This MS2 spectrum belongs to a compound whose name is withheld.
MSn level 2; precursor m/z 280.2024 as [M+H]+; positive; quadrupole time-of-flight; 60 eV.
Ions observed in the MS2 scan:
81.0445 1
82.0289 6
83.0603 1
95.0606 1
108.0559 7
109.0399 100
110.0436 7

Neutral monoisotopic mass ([M+H]+): 280.2024 - 1.0073 = 279.1951 Da
Candidates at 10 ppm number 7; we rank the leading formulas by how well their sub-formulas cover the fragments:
C15H25N3O2 +1.6 ppm, 94%
C13H30NO3P -4.3 ppm, 88%
C14H30ClNO2 -5.0 ppm, 86%
C10H26ClN7 +4.7 ppm, 81%
C8H25N9S -0.9 ppm, 1%
Second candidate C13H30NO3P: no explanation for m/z 83.0603. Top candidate C15H25N3O2: C4H7N2+.
Fragment-based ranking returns C15H25N3O2; error = +1.6 ppm, RDBE = 5.
MS2 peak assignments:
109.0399 C5H5N2O+, loss of C10H21NO
108.0559 C5H6N3+, loss of C10H20O2
82.0289 C4H4NO+, loss of C11H22N2O
Proposed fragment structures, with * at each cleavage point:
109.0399 *C(=O)c1cnn(*)c1C
The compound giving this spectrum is 1-tert-butyl-N-(4,4-dimethyloxolan-3-yl)-5-methyl-1H-pyrazole-4-carboxamide, C15H25N3O2, SMILES Cc1c(C(=O)NC2COCC2(C)C)cnn1C(C)(C)C.
